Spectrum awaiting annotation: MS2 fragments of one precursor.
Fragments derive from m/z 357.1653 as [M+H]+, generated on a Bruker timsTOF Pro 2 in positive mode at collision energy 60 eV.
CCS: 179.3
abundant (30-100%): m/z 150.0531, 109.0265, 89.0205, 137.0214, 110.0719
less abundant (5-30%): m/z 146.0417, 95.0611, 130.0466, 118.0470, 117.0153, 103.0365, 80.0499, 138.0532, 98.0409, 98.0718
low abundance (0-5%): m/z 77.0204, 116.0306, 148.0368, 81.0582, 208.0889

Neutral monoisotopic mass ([M+H]+): 357.1653 - 1.0073 = 356.1580 Da
formula_candidates=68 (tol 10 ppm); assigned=C15H19F3N6O; error=+2.2 ppm; rdbe=8
Assign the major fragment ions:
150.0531 C6H7F3N+, loss of C9H13N5O
138.0532 C5H7F3N+, loss of C10H13N5O
130.0466 C6H6F2N+, loss of C9H14FN5O
118.0470 C5H6F2N+, loss of C10H14FN5O
116.0306 C5H4F2N+, loss of C10H16FN5O
109.0265 C4H4F3+, loss of C11H16N6O
98.0718 C4H8N3+, loss of C11H12F3N3O
89.0205 C4H3F2+, loss of C11H17FN6O
77.0204 C3H3F2+, loss of C12H17FN6O
Bond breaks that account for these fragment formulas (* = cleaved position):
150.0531 *CN1CCC(*)(C(F)(F)F)C1
138.0532 *N1CCC(*)(C(F)(F)F)C1
98.0718 *c1n[nH]c(CC)n1
Pretty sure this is CCc1nc(CN2CCC(c3nc(C4CC4)no3)(C(F)(F)F)C2)n[nH]1 - formula checks out as C15H19F3N6O.
